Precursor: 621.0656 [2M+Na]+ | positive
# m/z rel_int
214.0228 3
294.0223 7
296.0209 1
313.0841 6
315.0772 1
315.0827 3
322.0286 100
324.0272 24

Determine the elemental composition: C11H8ClF2N5O
Which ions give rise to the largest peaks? 214.0228 C10H7ClF2N+
Compound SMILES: c1(Cl)cc(F)c(C(=O)NC2(c3nnn[nH]3)CC2)cc1F
Instrument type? Bruker timsTOF Pro 2
CE: stepped 20/40/60 eV
CCS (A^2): 232.1
